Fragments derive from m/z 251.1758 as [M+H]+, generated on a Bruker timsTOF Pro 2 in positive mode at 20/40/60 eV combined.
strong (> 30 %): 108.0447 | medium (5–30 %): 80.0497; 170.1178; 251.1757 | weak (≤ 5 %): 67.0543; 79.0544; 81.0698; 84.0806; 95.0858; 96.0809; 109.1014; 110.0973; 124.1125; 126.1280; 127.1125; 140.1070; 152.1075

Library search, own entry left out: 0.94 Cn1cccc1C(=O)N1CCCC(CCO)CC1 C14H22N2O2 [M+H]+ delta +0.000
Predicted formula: C14H22N2O2
Tentative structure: CC(CO)C1CCN(C(=O)c2cccn2C)CC1
Identified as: 2-[1-(1-methyl-1H-pyrrole-2-carbonyl)piperidin-4-yl]propan-1-ol
